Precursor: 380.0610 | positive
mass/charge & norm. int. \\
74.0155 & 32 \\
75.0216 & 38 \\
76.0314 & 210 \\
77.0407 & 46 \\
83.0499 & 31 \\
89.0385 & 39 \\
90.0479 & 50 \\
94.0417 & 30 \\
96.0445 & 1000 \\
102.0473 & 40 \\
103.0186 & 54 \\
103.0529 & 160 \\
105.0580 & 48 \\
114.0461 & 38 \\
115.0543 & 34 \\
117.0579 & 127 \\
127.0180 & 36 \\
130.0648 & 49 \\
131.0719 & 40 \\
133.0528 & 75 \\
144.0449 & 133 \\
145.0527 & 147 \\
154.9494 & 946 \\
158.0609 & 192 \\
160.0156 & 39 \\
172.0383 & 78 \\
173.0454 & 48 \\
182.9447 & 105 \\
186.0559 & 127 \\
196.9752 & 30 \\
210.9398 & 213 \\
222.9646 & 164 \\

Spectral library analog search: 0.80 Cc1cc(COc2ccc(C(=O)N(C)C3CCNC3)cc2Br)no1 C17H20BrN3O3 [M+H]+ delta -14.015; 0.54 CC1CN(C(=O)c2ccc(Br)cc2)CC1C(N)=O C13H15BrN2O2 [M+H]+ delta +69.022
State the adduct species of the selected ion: [M+H]+
Molecular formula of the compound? C16H18BrN3O3
Q: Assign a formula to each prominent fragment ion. 210.9398 C8H4BrO2+; 154.9494 C6H4Br+; 96.0445 C5H6NO+
Give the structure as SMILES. Cc1cc(COc2ccc(C(=O)N3CCC(N)C3)cc2Br)no1
Instrument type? Bruker timsTOF Pro 2
Collision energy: 60 eV
CCS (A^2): 186.5
